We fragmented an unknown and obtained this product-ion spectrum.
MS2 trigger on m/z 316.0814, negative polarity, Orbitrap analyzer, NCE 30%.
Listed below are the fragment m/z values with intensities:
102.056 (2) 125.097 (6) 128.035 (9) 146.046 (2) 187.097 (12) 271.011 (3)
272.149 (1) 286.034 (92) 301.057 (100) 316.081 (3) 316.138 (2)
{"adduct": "[M-H]-", "precursor_ion": "C16H14NO6-", "fragments": "301.057 C15H11NO6-; 286.034 C14H8NO6-", "formula": "C16H15NO6", "rdbe": "10", "class": "Organoheterocyclic compounds > Quinolines and derivatives > Benzoquinolines", "smiles": "COc1c(O)ccc2c(=O)c3c(O)cc(O)c(OC)c3n(C)c12", "name": "buxifoliadine-H"}
